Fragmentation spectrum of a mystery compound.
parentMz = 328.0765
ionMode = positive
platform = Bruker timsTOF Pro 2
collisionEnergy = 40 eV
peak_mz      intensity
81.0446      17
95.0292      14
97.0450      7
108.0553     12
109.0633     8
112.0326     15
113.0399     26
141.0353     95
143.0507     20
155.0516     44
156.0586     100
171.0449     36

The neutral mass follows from [M+H]+ as 328.0765 - 1.0073 = 327.0692 Da.
77 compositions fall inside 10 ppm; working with C13H14FN3O4S (+1.0 ppm; RDBE 8).
Product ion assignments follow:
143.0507 C7H8FO2+, loss of C6H7N3O2S
141.0353 C7H6FO2+, loss of C6H9N3O2S
113.0399 C6H6FO+, loss of C7H9N3O3S
109.0633 C7H9O+, loss of C6H6FN3O3S
108.0553 C5H6N3+, loss of C8H9FO4S
97.0450 C6H6F+, loss of C7H9N3O4S
95.0292 C6H4F+, loss of C7H11N3O4S
81.0446 C4H5N2+, loss of C9H10FNO4S
Identification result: 2-fluoro-4,5-dimethoxy-N-methyl-N-(pyrazin-2-yl)benzene-1-sulfonamide (C13H14FN3O4S) with SMILES COc1cc(F)c(S(=O)(=O)N(C)c2cnccn2)cc1OC.
